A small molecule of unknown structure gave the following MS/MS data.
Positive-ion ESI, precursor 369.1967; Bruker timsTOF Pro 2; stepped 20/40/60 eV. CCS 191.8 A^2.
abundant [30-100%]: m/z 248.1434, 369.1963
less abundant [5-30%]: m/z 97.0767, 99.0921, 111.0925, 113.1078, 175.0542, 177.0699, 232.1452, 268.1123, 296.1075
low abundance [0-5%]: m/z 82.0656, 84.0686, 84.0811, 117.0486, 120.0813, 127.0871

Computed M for [M+H]+: 369.1967 - 1.0073 = 368.1894
Filtering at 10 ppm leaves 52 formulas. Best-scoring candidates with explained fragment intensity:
C17H28N4O3S +3.3 ppm, 100%
C16H30ClFN2O4 +4.4 ppm, 88%
C15H30FN2O5P +4.9 ppm, 88%
m/z 117.0486 fits C4H9N2S+ from C17H28N4O3S but has no sub-formula in C16H30ClFN2O4.
Formula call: C17H28N4O3S | +3.3 ppm | RDBE 6
How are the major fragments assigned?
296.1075 C13H18N3O3S+, loss of diethylamine (C4H11N)
268.1123 C12H18N3O2S+, loss of C5H11NO
248.1434 C10H22N3O2S+, loss of C7H7NO
232.1452 C13H18N3O+, loss of C4H11NO2S
113.1078 C6H13N2+, loss of C11H16N2O3S
111.0925 C6H11N2+, loss of C11H18N2O3S
99.0921 C5H11N2+, loss of C12H18N2O3S
Identification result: 2-[4-(diethylsulfamoyl)piperazin-1-yl]-N-phenylpropanamide (C17H28N4O3S) with SMILES CCN(CC)S(=O)(=O)N1CCN(C(C)C(=O)Nc2ccccc2)CC1.
